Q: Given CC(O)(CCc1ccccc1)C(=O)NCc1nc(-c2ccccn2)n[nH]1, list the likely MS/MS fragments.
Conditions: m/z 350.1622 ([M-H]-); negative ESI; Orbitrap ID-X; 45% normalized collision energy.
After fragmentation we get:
w [up to 5%]	41.0140; 131.0496 [C9H7O-]; 175.0620 [C8H7N4O-]; 202.0724 [C9H8N5O-]
m [5 to 30%]	145.0511 [C7H5N4-]; 147.0809 [C10H11O-]; 158.0592 [C8H6N4-]; 192.1021 [C11H14NO2-]
s [over 30%]	174.0778 [C8H8N5-]
